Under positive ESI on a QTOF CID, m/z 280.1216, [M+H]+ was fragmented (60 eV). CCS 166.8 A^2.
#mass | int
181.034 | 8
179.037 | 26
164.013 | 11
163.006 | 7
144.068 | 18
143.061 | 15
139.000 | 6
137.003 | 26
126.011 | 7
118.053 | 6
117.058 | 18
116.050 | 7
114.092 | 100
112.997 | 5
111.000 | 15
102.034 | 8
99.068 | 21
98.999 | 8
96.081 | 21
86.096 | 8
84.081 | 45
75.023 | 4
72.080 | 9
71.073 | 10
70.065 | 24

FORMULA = C14H18ClN3O
SMILES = CC1CN(Cc2nc3cc(Cl)ccc3n2C)CCO1
